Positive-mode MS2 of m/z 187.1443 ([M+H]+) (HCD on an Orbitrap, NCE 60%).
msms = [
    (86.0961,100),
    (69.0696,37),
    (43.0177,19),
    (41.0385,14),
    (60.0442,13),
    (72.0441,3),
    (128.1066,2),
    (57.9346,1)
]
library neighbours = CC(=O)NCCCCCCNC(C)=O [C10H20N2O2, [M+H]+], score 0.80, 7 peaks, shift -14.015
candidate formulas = C9H18N2O2 (+1.1 ppm)
formula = C9H18N2O2
fragments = 86.0961 C5H12N+, 69.0696 C5H9+, 43.0177 C2H3O+
groups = amide
name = N-(5-acetamidopentyl)acetamide
smiles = CC(=O)NCCCCCNC(C)=O
